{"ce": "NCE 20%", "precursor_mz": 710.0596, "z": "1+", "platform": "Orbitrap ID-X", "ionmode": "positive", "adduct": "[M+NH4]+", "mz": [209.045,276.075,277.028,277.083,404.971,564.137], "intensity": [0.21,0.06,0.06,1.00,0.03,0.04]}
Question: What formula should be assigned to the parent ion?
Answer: C28H28N3O11S4+
Question: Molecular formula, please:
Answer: C28H24N2O11S4
Question: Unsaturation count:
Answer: 18
Question: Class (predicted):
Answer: Benzene and substituted derivatives / Diphenylethers
Question: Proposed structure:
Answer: COc1ccc(C(=O)OC2C=COC=C3C2N2C(=O)C4(OC)SSSSC2(C(=O)N4C)C3O)cc1Oc1cc(C=O)ccc1O
